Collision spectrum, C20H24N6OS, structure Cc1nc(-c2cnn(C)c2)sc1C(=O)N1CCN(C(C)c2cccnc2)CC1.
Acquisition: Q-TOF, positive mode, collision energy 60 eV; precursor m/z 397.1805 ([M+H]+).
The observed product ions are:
dominant: 106.0661	137.0175	178.0438
intermediate: 70.9966	78.0356	108.0567	108.0816	125.0178	134.0722	193.0673	206.0390
minor: 77.0398	79.0555	80.0506	93.0583	110.0067
CCS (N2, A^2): 204.0
